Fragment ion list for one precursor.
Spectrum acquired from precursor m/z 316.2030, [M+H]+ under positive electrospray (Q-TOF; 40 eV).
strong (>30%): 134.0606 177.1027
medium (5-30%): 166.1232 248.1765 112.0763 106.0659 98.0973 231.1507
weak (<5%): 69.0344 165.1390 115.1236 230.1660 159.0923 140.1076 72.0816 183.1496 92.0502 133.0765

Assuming [M+H]+, subtracting the adduct gives 316.2030 - 1.0073 = 315.1957 Da for the neutral.
There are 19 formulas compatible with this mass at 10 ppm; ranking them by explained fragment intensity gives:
C18H25N3O2 +3.3 ppm, 100%
C11H22FN9O +8.2 ppm, 99%
C13H26ClN7 +6.0 ppm, 55%
C13H23F2N7 -8.2 ppm, 55%
C9H27FN7O2P +3.0 ppm, 53%
Equal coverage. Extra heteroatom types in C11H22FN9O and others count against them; C18H25N3O2 stands (+3.3 ppm, RDBE 8).
So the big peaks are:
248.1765 C14H22N3O+, loss of C4H4O
177.1027 C10H13N2O+, loss of C8H13NO
166.1232 C10H16NO+, loss of C8H10N2O
134.0606 C8H8NO+, loss of C10H18N2O
112.0763 C6H10NO+, loss of C12H16N2O
106.0659 C7H8N+, loss of C11H18N2O2
98.0973 C6H12N+, loss of C12H14N2O2
Substructures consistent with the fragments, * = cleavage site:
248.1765 *N1CCN(C(=O)CCc2cccnc2)C(C)(C)C1
177.1027 *CCN(*)C(=O)CCc1cccnc1
166.1232 *CCN(CC(*)(C)C)C(=O)C1CC1
134.0606 *C(=O)CCc1cccnc1
Confirmed: CC1(C)CN(C(=O)C2CC2)CCN1C(=O)CCc1cccnc1 (C18H25N3O2).
